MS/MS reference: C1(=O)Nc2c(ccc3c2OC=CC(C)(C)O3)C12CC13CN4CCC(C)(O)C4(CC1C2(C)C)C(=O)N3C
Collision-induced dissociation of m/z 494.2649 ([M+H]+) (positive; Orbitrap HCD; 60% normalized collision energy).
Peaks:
pic 134.0964 / 0.19; pic 148.1120 / 0.41; pic 161.1199 / 0.39; pic 174.1279 / 0.40; pic 175.1357 / 0.18; pic 176.1435 / 1.00; pic 188.1433 / 0.63; pic 419.2328 / 0.21
